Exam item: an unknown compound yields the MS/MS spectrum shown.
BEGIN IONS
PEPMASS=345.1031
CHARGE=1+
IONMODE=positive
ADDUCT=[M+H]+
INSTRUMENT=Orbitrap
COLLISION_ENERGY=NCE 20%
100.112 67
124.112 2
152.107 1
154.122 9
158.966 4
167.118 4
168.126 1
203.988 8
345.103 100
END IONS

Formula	C15H21ClN2O3S
Groups	amide, sulfonamide, benzene ring, piperidine, aryl chloride
Smiles	CC1CCN(C(=O)CCNS(=O)(=O)c2ccc(Cl)cc2)CC1
